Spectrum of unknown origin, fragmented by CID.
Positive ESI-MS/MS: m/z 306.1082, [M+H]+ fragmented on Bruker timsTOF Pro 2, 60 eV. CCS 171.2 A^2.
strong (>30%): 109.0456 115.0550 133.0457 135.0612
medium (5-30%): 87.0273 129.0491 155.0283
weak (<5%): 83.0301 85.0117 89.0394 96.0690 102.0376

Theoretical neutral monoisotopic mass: 305.0998. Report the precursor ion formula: C15H17FN3OS+. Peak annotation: 135.0612 C9H8F+; 133.0457 C9H6F+; 109.0456 C7H6F+. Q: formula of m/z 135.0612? C9H8F+. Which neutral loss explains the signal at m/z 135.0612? C6H9N3OS. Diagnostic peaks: 109.0456 = fluorobenzyl. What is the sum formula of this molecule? C15H16FN3OS. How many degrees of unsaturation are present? 9. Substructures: urea; benzene ring; thiazole; aryl fluoride. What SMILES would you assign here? Cc1nc(NC(=O)NC2CCc3cc(F)ccc32)sc1C.
